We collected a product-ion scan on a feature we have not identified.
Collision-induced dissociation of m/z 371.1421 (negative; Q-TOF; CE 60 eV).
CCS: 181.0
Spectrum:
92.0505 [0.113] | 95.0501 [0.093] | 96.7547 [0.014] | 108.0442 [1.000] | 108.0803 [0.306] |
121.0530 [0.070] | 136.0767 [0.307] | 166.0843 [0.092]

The [M+HCOO]- assignment implies a neutral mass of 371.1421 - 44.9982 = 326.1439 Da.
Of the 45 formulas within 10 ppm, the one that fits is C16H20F2N2O3 (-0.9 ppm, RDBE 7).
Fragment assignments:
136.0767 C8H10NO-, loss of C9H11F2NO4
121.0530 C7H7NO-, loss of C10H14F2NO4
108.0803 C7H10N-, loss of C10H11F2NO5
108.0442 C6H6NO-, loss of C11H15F2NO4
95.0501 C6H7O-, loss of C11H14F2N2O4
92.0505 C6H6N-, loss of C11H15F2NO5
The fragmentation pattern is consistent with Cc1cc(C2(C(=O)NC3CC4C(C3)C4(F)F)CCOCC2)on1, formula C16H20F2N2O3.
